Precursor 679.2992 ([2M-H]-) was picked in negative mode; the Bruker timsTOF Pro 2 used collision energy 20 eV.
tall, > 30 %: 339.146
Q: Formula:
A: C18H20N4O3
Q: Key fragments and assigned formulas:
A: 339.146 C18H19N4O3-
